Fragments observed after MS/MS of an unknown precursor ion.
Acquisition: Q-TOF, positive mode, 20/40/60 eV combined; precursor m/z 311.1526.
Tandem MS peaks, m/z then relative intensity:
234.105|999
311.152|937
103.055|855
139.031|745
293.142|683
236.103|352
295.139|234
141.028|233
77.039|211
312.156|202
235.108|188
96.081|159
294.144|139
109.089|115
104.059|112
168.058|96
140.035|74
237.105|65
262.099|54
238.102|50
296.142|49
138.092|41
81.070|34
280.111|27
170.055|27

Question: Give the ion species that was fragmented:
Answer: [M+H]+
Question: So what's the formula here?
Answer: C16H23ClN2O2
Question: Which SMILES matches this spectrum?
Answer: CNC(=O)CC1(O)CCCN(CCc2cccc(Cl)c2)C1
